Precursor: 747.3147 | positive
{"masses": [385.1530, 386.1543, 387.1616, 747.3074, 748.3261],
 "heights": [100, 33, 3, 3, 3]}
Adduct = [2M+Na]+
Neutral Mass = 362.1630
Formula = C22H22N2O3
Fragments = 385.1530 C22H22N2NaO3+
Rdbe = 13
Instrument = Bruker timsTOF Pro 2
Collision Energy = 20 eV
Ccs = 281.3
